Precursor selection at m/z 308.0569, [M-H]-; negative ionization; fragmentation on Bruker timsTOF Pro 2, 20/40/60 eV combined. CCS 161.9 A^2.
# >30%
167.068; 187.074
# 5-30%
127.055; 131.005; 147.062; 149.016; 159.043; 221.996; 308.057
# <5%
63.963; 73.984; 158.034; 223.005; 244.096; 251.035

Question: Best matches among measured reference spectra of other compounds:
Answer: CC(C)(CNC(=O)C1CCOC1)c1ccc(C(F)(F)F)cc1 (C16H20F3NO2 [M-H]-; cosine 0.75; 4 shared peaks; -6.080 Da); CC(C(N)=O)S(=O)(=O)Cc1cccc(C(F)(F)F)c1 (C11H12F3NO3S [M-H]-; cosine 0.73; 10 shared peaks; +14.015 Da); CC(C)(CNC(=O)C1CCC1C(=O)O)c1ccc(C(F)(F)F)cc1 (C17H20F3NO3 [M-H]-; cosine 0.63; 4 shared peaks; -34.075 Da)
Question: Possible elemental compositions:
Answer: C13H7F4N5 (+1.4 ppm), C12H14F3NO3S (-1.5 ppm), C18H7N5O (-2.9 ppm), C15H8FN5O2 (-6.6 ppm); 66 CHNOPSFCl formulas within 10 ppm
Question: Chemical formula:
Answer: C12H14F3NO3S
Question: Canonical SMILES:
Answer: CNC(=O)C(C)S(=O)(=O)Cc1cccc(C(F)(F)F)c1
